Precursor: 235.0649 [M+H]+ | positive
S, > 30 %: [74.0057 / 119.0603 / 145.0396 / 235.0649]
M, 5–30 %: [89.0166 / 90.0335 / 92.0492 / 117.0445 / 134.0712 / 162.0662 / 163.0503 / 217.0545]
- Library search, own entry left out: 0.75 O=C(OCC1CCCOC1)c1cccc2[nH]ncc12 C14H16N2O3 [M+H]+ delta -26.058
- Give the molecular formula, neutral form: C10H10N4OS
- Fragmentation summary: 217.0545 C10H9N4S+; 92.0492 C6H6N+; 90.0335 C6H4N+
- Double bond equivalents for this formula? 8
- Functional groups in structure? aniline nitrogen, thioether, benzene ring
- Please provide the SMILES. c1cccc(N)c1-c1n[nH]c(SC)nc1=O
- Instrument: Orbitrap ID-X
- Collision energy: stepped or merged NCE 20/30/60
